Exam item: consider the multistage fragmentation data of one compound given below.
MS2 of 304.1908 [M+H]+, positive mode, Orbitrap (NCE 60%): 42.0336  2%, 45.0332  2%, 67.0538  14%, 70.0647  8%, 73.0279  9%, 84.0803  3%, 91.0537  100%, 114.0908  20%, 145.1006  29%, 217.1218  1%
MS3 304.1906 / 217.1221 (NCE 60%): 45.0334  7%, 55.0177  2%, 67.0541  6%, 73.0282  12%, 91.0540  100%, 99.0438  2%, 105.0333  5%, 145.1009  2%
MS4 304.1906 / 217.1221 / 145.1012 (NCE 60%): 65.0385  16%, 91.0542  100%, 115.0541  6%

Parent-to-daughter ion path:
C18H26NO3+, minus C4H9NO gives C14H17O2+, minus C3H4O2 gives C11H13+
Question: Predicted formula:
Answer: C18H25NO3
Question: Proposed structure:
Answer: O=C(OCCN1CCOCC1)C1(c2ccccc2)CCCC1
Question: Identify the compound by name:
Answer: 2-(4-morpholinyl)ethyl 1-phenylcyclopentanecarboxylate
